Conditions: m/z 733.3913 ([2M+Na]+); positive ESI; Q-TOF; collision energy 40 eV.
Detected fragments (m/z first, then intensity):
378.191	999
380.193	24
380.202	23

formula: C19H25N5O2
fragments: 378.191 C19H25N5NaO2+
